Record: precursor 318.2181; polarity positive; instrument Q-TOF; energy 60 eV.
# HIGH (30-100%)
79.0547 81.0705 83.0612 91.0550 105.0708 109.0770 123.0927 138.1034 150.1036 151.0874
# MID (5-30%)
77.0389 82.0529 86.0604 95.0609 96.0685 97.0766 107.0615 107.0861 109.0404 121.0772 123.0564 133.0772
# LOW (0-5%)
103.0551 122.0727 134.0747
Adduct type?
[M+H]+
Which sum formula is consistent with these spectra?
C18H27N3O2
SMILES:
Cn1ccnc1C1OCCC1NC(=O)C1CC1C1CCCCC1
What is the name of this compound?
2-cyclohexyl-N-[(2S,3S)-2-(1-methyl-1H-imidazol-2-yl)oxolan-3-yl]cyclopropane-1-carboxamide
